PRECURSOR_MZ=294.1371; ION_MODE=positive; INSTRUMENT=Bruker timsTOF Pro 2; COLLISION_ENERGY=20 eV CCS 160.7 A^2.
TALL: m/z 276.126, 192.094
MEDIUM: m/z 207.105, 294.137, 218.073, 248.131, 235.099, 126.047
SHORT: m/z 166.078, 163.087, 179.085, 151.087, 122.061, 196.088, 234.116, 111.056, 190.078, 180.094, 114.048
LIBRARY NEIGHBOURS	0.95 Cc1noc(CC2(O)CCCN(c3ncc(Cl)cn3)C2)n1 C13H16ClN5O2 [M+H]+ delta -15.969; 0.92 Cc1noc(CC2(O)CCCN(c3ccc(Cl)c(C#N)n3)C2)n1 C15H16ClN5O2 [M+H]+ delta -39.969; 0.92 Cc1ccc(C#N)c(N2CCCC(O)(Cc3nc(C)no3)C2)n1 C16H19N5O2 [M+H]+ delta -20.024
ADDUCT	[M+H]+
FORMULA	C13H16FN5O2
FRAGMENTS	276.126 C13H15FN5O+; 248.131 C12H15FN5+; 192.094 C10H11FN3+
SMILES	Cc1noc(CC2(O)CCCN(c3ncc(F)cn3)C2)n1
